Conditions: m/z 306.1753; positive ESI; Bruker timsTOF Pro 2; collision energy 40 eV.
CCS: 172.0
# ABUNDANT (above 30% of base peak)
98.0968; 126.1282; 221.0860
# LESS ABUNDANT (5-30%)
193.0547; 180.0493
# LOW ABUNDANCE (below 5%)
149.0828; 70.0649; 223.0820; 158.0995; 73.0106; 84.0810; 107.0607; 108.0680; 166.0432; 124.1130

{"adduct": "[M+H]+", "candidate_formulas": "C16H29Cl2N (+1.0 ppm), C12H24FN5OS (-1.8 ppm), C15H23N5S (+2.0 ppm), C14H25ClFN3O (+3.3 ppm), C14H28ClN3S (-4.0 ppm); 16 CHNOPSFCl formulas within 10 ppm", "formula": "C15H23N5S", "name": "1-[3-({5,7-dimethyl-[1,2,4]triazolo[4,3-c]pyrimidin-3-yl}sulfanyl)propyl]piperidine", "smiles": "Cc1cc2nnc(SCCCN3CCCCC3)n2c(C)n1"}
